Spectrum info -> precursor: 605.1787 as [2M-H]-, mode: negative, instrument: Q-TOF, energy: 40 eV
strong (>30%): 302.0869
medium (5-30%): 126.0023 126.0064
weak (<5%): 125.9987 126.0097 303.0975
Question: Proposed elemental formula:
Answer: C16H17NO3S
Question: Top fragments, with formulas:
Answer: 302.0869 C16H16NO3S-; 126.0023 C5H4NOS-
Question: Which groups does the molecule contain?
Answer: carboxylic acid, amide, benzene ring, thiophene
Question: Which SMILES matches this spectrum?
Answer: Cc1ccccc1CC(CNC(=O)c1ccsc1)C(=O)O
Question: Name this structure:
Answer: 2-[(2-methylphenyl)methyl]-3-[(thiophen-3-yl)formamido]propanoic acid
